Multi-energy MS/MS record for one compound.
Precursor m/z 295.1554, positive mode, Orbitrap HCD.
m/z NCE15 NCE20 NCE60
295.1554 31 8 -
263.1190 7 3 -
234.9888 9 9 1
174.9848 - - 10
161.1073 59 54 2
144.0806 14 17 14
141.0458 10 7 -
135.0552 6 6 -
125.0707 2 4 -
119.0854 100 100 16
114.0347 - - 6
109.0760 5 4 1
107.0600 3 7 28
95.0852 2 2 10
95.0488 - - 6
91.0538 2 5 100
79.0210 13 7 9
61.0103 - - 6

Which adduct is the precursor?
[M+H]+
Fragment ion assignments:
161.1073 C10H13N2+, 119.0854 C9H11+, 107.0600 C6H7N2+
Suggest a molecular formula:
C17H18N4O
SMILES:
CC(c1cnccn1)c1nc(C(C)(C)c2ccccc2)no1
